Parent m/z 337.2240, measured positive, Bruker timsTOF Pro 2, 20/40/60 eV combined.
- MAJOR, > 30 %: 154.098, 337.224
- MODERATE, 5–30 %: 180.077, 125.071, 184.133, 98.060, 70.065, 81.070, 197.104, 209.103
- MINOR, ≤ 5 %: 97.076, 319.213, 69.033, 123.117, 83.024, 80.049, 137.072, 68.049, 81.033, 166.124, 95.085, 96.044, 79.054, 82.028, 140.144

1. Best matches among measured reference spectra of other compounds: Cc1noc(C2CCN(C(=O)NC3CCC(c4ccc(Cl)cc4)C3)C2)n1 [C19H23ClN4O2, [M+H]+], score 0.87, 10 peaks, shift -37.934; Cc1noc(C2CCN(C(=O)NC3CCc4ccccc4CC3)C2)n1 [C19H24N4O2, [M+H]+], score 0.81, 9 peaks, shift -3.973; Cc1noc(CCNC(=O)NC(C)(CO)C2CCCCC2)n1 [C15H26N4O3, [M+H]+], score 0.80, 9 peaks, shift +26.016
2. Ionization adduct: [M+H]+
3. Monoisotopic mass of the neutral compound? 336.2161
4. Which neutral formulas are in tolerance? C14H29FN4O4 (-1.7 ppm), C17H28N4O3 (+1.7 ppm), C15H25FN8 (-5.6 ppm), C12H26F2N8O (-9.0 ppm); 19 CHNOPSFCl formulas within 10 ppm
5. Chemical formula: C17H28N4O3
6. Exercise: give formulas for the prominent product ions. 180.077 C8H10N3O2+; 154.098 C7H12N3O+; 125.071 C6H9N2O+
7. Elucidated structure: Cc1noc(C2CCN(C(=O)NCC3CCOC(C(C)C)C3)C2)n1
